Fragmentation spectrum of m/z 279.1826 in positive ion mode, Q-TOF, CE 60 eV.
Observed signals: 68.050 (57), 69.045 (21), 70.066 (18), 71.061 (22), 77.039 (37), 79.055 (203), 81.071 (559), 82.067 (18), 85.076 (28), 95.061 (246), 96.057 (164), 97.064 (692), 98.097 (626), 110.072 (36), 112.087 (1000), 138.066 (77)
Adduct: [M+H]+
Formula: C14H22N4O2
Rdbe: 6
Groups: amide, pyrazole
Smiles: C1CCC(C(NC(C)=O)C(=O)Nc2cc(C)nn2C)C1
